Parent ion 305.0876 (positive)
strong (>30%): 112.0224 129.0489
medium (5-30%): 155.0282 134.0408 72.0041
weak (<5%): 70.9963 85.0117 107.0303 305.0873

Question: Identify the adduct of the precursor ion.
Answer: [M+H]+
Question: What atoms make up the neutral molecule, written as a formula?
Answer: C14H13FN4OS
Question: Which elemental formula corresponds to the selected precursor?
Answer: C14H14FN4OS+
Question: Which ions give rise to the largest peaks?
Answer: 155.0282 C6H7N2OS+, 134.0408 C8H5FN+
Question: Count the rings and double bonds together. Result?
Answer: 10
Question: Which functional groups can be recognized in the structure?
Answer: nitrile; urea; benzene ring; thiazole; aryl fluoride
Question: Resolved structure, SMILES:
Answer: Cc1csc(CNC(=O)NCc2ccc(C#N)cc2F)n1
Question: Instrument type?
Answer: Bruker timsTOF Pro 2
Question: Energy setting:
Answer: 20/40/60 eV combined
Question: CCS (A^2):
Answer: 173.0
